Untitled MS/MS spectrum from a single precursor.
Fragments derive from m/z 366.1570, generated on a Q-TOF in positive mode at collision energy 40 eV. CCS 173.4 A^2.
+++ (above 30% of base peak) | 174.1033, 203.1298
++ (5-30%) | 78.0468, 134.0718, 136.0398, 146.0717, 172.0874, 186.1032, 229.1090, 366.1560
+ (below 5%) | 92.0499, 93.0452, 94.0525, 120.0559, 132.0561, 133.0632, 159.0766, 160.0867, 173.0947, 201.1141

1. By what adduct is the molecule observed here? [M+H]+
2. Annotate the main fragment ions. 229.1090 C12H13N4O+, 203.1298 C11H15N4+, 186.1032 C11H12N3+, 174.1033 C10H12N3+, 136.0398 C7H6NO2+
3. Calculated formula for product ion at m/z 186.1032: C11H12N3+
4. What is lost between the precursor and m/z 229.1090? C7H7NO2
5. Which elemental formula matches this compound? C19H19N5O3
6. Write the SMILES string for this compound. O=C(Cc1ccccc1[N+](=O)[O-])N1CCCC(c2nnc3ccccn23)C1
